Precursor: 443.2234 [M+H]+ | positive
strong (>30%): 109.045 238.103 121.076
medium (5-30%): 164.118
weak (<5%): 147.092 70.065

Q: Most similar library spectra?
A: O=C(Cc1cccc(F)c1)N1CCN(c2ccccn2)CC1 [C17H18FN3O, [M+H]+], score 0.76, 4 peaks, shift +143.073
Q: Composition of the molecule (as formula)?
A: C27H27FN4O
Q: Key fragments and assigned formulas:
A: 238.103 C16H13FN+; 121.076 C7H9N2+; 109.045 C7H6F+
Q: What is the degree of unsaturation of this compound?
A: 16
Q: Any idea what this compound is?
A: 3-{1-[(2-FLUOROPHENYL)METHYL]-1H-INDOL-3-YL}-1-[4-(PYRIDIN-2-YL)PIPERAZIN-1-YL]PROPAN-1-ONE
Q: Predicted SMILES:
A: O=C(CCc1cn(Cc2ccccc2F)c2ccccc12)N1CCN(c2ccccn2)CC1
Q: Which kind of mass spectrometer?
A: Orbitrap ID-X
Q: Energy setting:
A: 60% (normalized)
